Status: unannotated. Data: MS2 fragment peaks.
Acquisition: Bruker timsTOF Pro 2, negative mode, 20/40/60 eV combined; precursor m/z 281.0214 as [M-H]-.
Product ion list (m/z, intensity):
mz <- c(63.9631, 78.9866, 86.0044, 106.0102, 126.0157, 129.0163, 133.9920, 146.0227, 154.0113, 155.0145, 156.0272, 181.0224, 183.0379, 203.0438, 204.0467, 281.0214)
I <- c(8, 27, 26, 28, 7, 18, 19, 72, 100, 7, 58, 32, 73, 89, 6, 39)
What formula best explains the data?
C9H9F3N2O3S
Which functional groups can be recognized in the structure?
amide; sulfonamide; benzene ring; aryl fluoride
Putative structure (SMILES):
CS(=O)(=O)NCC(=O)Nc1ccc(F)c(F)c1F
